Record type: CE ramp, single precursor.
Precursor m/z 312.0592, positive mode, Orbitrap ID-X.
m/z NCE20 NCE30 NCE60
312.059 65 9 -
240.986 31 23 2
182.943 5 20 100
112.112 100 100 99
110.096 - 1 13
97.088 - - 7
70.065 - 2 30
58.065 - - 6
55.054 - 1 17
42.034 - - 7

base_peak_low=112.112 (C7H14N+); base_peak_high=182.943 (C7H4BrO+)
{"adduct": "[M+H]+", "fragments": "240.986 C10H10BrO2+; 182.943 C7H4BrO+; 112.112 C7H14N+; 110.096 C7H12N+; 70.065 C4H8N+; 55.054 C4H7+", "formula": "C14H18BrNO2", "smiles": "CC(CN1CCCC1)OC(=O)c1ccc(Br)cc1"}
